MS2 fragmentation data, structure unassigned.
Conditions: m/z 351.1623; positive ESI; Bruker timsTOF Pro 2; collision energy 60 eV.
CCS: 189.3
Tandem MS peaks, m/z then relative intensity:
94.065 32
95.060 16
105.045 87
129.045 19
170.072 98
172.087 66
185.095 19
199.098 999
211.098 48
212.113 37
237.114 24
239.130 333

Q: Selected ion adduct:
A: [M+H]+
Q: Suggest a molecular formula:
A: C20H19FN4O
Q: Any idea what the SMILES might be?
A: Cc1cc(N2CCC(Oc3cccc(F)c3)C2)nc(-c2cccnc2)n1
